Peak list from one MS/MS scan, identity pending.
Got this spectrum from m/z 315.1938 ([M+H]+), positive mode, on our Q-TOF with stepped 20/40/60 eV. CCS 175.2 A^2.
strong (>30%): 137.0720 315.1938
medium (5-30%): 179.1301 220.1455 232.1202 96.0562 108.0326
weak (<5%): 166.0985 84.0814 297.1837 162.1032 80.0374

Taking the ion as [M+H]+, the neutral mass is 315.1938 - 1.0073 = 314.1865 Da.
formula_candidates=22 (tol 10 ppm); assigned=C16H22N6O; error=+3.2 ppm; rdbe=9
Reading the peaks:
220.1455 C12H18N3O+, loss of C4H5N3
179.1301 C9H15N4+, loss of C7H8N2O
166.0985 C8H12N3O+, loss of C8H11N3
137.0720 C7H9N2O+, loss of C9H14N4
96.0562 C4H6N3+, loss of C12H17N3O
84.0814 C5H10N+, loss of C11H13N5O; tetrahydropyridinium (piperidine type)
Bond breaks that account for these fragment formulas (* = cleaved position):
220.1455 *C1CCN(C(=O)c2cc(CCC)n[nH]2)CC1
179.1301 *N1CCC(Nc2cccnn2)CC1
137.0720 *C(=O)c1cc(CCC)n[nH]1
96.0562 *Nc1cccnn1
The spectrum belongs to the C16H22N6O compound n1cccc(NC2CCN(C(=O)c3cc(CCC)n[nH]3)CC2)n1.
